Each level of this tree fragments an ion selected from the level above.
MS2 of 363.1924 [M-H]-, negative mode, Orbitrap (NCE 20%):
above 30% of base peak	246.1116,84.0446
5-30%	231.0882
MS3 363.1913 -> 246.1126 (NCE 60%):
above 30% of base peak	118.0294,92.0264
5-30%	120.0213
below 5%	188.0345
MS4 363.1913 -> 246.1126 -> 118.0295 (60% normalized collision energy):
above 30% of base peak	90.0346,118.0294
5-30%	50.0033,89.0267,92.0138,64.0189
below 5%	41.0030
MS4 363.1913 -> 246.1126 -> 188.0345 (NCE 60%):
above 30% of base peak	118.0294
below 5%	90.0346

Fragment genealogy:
C19H27N2O5- -(C5H11NO2)-> C14H16NO3- -(C7H12O2)-> C7H4NO-
C19H27N2O5- -(C5H11NO2)-> C14H16NO3- -(C4H10)-> C10H6NO3-
Formula: C19H28N2O5
Smiles: O(C)C(=O)CCCNC(=O)C(CC(C)C)NC(=O)c1ccc(OC)cc1
